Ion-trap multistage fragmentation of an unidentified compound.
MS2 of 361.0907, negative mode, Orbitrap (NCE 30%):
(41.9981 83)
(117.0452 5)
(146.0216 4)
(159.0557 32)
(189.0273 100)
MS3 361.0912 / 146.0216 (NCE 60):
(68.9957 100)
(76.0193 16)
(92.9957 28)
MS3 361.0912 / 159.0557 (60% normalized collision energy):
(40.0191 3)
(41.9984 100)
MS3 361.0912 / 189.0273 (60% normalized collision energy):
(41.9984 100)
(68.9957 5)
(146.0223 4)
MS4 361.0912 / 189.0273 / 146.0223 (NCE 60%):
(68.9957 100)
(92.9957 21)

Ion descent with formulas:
C17H12F3N4O2-, minus C11H9N3O2 gives C6H3F3N-
C17H12F3N4O2-, minus C8H5F3N2O gives C9H7N2O-
ADDUCT	[M-H]-
FORMULA	C17H13F3N4O2
SMILES	c1c(C(=O)NCCc2nnc(-c3ccccc3)o2)ccnc1C(F)(F)F
